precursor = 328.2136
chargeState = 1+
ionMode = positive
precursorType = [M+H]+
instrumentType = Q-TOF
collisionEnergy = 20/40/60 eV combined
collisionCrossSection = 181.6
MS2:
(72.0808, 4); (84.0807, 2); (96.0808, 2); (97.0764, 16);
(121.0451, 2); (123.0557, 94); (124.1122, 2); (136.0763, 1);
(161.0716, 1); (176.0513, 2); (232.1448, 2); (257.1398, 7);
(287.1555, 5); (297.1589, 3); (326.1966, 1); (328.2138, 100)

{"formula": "C18H25N5O", "smiles": "CCN1CCN(c2cccc(NC(=O)c3cnn(C)c3C)c2)CC1"}
